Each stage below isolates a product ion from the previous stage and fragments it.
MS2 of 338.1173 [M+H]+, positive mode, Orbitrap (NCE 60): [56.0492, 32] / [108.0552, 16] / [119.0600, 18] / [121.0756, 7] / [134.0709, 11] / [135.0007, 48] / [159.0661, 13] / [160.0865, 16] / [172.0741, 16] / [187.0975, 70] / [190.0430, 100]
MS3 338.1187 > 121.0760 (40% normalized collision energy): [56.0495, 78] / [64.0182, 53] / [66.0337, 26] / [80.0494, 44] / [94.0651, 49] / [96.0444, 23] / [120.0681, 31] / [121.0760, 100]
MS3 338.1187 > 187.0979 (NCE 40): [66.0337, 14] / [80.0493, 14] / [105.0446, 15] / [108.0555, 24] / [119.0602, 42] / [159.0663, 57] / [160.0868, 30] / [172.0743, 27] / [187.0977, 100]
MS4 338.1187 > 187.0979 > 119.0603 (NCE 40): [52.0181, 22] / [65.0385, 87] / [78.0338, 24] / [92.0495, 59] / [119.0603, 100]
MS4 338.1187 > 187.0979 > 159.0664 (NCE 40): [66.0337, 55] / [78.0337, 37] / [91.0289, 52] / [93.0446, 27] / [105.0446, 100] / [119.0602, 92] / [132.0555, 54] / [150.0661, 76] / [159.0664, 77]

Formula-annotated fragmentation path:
C16H16N7S+ -(C6H5N3S)-> C10H11N4+ -(C2H4)-> C8H7N4+
Formula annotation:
C16H15N7S
Give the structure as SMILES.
Cc1cc(NC2CN(c3ncnc4ccsc34)C2)n2nccc2n1
